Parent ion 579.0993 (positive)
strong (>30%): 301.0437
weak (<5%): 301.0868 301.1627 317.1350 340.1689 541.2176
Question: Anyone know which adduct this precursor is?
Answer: [2M+Na]+
Question: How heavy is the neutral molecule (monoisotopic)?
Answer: 278.0537
Question: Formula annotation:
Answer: C10H12F2N2O3S
Question: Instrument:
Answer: Bruker timsTOF Pro 2
Question: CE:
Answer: stepped 20/40/60 eV
